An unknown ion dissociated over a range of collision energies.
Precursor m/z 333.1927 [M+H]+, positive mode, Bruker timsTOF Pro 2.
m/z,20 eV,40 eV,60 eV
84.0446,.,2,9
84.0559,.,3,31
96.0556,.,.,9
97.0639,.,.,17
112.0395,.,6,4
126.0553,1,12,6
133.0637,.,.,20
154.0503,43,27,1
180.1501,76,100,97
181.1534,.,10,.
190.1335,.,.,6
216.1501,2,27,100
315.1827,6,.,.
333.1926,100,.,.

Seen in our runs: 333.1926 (C17H25N4O3+) tops the low-energy scan, 216.1501 (C13H18N3+) tops the high-energy scan.
1. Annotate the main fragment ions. 216.1501 C13H18N3+; 180.1501 C10H18N3+; 154.0503 C7H8NO3+; 126.0553 C6H8NO2+; 84.0559 C3H6N3+
2. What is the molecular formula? C17H24N4O3
3. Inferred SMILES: O=C(CCN1C(=O)CCC1=O)Nc1cc(CC2CCCCC2)n[nH]1
